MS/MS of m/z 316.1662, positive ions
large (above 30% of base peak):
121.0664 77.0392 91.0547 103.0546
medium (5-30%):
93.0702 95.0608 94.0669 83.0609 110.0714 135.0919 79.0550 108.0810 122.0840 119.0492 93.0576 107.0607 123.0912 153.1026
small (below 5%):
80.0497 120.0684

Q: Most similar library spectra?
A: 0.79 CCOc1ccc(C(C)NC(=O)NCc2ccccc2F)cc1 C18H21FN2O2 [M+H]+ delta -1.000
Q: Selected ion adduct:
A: [M+H]+
Q: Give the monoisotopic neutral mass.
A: 315.1583
Q: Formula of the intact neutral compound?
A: C17H21N3O3
Q: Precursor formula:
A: C17H22N3O3+
Q: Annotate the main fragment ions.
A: 121.0664 C8H9O+; 103.0546 C8H7+; 93.0702 C7H9+; 91.0547 C7H7+; 77.0392 C6H5+
Q: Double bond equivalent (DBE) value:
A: 9
Q: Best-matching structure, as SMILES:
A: Cn1cc(C2OCCC2C(=O)NC2CCCc3occc32)cn1
Q: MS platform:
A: Bruker timsTOF Pro 2
Q: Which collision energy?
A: 60 eV
Q: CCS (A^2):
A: 182.8
